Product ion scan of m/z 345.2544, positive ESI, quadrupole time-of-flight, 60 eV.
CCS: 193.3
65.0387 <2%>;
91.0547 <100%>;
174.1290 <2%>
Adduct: [M+H]+
Formula: C21H32N2O2
Precursor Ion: C21H33N2O2+
Rdbe: 7
Smiles: CCCN(C(=O)C1CCOCC1)C1CCCN(Cc2ccccc2)C1
